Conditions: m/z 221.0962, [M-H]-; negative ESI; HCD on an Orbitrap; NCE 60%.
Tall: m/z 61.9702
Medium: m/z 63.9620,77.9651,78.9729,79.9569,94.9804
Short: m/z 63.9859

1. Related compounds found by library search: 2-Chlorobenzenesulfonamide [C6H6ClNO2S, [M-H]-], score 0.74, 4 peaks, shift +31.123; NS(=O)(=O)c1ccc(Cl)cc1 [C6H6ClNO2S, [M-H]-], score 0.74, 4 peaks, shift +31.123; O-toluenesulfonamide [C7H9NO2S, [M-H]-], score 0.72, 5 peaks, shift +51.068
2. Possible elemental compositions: C11H14F4 (+1.4 ppm), C8H18N2O3S (-1.5 ppm), C9H11FN6 (+2.5 ppm), C6H12F2N6O (-2.7 ppm); 5 CHNOPSFCl formulas within 5 ppm
3. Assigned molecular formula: C8H18N2O3S
4. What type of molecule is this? Carboxylic acids and derivatives / Amino acids, peptides, and analogues
5. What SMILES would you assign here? CCCCS(=N)(=O)CCC(N)C(=O)O
